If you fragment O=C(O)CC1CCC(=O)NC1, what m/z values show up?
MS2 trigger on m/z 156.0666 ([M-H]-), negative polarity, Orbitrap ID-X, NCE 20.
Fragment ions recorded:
156.0663 100 C7H10NO3-
112.0765 100 C6H10NO-
110.0608 12 C6H8NO-
41.9981 7 CNO-
